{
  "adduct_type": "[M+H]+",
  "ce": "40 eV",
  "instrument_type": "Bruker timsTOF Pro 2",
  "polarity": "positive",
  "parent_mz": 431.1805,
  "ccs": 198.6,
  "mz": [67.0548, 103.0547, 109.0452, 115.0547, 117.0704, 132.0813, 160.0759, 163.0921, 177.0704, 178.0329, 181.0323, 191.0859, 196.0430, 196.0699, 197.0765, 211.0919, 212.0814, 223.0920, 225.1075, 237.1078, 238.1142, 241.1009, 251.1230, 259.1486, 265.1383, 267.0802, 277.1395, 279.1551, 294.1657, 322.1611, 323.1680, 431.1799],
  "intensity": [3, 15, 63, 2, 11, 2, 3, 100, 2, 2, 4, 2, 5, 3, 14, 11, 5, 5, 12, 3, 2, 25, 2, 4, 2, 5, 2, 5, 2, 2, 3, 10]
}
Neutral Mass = 430.1726
Precursor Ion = C23H28FN2O3S+
Fragments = 196.0430 C9H10NO2S+; 181.0323 C9H9O2S+; 163.0921 C11H12F+; 117.0704 C9H9+; 109.0452 C7H6F+; 103.0547 C8H7+; 67.0548 C5H7+
Diagnostic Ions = 109.0452 = fluorobenzyl
Formula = C23H27FN2O3S
Smiles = CN(C)S(=O)(=O)c1cccc2c1CCN(C(=O)C1(c3cccc(F)c3)CCCC1)C2
